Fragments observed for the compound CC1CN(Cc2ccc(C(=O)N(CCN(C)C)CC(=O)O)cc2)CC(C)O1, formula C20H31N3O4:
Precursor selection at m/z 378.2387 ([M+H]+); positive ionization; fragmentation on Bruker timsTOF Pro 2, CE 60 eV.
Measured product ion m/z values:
> 30 %:
77.039; 90.047; 105.034; 118.042; 146.061; 173.084; 174.091
5–30 %:
91.054; 103.055; 105.070; 117.071; 131.050; 131.073; 160.076; 206.081; 219.088
CCS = 200.0
